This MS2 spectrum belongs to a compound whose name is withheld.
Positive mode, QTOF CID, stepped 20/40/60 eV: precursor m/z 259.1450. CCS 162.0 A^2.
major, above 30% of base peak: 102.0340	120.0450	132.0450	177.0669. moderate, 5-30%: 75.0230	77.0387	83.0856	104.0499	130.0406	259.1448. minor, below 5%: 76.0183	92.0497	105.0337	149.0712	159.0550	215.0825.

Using [M+H]+, the arithmetic 259.1450 - 1.0073 gives 258.1377 Da for M.
There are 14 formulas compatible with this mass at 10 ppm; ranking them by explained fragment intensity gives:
C15H18N2O2 +3.5 ppm, 98%
C6H20FN6O2P +3.0 ppm, 78%
C8H18N8S +0.8 ppm, 48%
C10H19ClN6 +6.8 ppm, 45%
C8H15FN8O +9.4 ppm, 37%
The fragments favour C15H18N2O2 (+3.5 ppm; RDBE 8).
With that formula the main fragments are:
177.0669 C9H9N2O2+, loss of C6H10
132.0450 C8H6NO+, loss of C7H13NO
120.0450 C7H6NO+, loss of C8H13NO
104.0499 C7H6N+, loss of C8H13NO2
102.0340 C7H4N+, loss of C8H15NO2
83.0856 C6H11+, loss of C9H8N2O2
77.0387 C6H5+, loss of C9H14N2O2; phenyl
Portions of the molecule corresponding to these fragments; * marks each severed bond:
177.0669 *NC(=O)COc1ccccc1C#N
132.0450 *COc1ccccc1C#N
120.0450 *Oc1ccccc1C#N
104.0499 *c1ccccc1C#N
Taken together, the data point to N#Cc1ccccc1OCC(=O)NC1CCCCC1 (C15H18N2O2).
